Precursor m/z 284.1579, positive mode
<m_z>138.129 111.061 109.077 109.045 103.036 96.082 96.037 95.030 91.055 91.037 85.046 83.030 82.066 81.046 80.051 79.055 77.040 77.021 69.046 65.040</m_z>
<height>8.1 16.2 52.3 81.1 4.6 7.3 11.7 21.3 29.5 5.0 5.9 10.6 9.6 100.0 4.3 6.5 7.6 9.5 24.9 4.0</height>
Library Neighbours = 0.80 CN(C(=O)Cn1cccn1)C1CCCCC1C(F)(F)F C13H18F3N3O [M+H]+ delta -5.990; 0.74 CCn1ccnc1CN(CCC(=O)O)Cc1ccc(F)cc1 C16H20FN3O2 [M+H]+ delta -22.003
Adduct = [M+H]+
Formula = C14H19F2N3O
Fragments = 111.061 C7H8F+, 82.066 C5H8N+, 69.046 C3H5N2+
Smiles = CCC(C(=O)N1CCC2(CC1)CC2(F)F)n1cccn1
Instrument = Bruker timsTOF Pro 2
Collision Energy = 60 eV
Ccs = 161.7
